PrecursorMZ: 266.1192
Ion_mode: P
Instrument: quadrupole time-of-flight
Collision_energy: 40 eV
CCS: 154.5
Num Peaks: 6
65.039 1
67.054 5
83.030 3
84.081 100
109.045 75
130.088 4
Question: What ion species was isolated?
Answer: [M+H]+
Question: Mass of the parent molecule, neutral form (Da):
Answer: 265.1114
Question: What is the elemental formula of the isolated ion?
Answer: C14H17FNO3+
Question: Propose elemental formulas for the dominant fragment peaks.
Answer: 130.088 C6H12NO2+, 109.045 C7H6F+, 84.081 C5H10N+, 67.054 C5H7+
Question: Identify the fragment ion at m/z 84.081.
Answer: C5H10N+
Question: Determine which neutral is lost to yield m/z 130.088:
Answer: C8H5FO
Question: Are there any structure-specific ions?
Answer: 109.045 = fluorobenzyl
Question: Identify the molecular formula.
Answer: C14H16FNO3
Question: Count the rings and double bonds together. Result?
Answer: 7
Question: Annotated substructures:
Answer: carboxylic acid, amide, benzene ring, aryl fluoride
Question: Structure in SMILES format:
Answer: O=C(Cc1cccc(F)c1)NC1(C(=O)O)CCCC1
